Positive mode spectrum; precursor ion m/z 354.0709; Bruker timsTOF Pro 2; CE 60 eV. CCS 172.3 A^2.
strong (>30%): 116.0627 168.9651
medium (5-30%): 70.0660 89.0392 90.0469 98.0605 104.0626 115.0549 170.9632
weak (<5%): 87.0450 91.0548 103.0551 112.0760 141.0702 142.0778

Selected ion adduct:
[M+H]+
Which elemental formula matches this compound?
C16H20BrNO3
Any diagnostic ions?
70.0660 = pyrrolinium (proline/pyrrolidine immonium)
Proposed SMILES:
O=C(O)C1CCN(C(=O)CCCCc2ccc(Br)cc2)C1
